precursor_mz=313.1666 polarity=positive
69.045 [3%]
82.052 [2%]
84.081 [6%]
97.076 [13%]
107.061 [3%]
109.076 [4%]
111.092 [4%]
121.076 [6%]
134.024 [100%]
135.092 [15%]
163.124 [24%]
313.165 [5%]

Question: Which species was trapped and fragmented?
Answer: [M+H]+
Question: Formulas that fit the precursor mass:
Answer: C17H20N4O2 (+2.2 ppm), C13H28O6S (-4.3 ppm), C10H25FN6S2 (+8.7 ppm); 31 CHNOPSFCl formulas within 10 ppm
Question: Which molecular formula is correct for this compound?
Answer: C17H20N4O2
Question: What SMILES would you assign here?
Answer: CCn1ccnc1C1CCCCN1C(=O)c1cc(C#N)oc1C
Question: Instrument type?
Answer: Bruker timsTOF Pro 2
Question: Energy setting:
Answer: 40 eV
Question: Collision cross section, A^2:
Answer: 178.6
